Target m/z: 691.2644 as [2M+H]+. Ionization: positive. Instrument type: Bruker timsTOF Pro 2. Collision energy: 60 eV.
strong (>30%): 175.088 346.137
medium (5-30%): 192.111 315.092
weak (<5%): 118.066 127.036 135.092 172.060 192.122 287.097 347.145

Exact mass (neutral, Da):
345.1289
Candidate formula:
C18H17F2N3O2
Ion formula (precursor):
C36H35F4N6O4+
Determine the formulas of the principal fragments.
192.111 C10H14N3O+
Suggested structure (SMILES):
CN1C(=O)CC(NC(=O)Cc2cc(F)ccc2F)C1c1cccnc1
